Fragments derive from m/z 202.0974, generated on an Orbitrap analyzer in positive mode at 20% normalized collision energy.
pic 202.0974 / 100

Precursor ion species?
[M+H-H2O]+
Proposed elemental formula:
C11H13N3O2
Rings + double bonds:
7
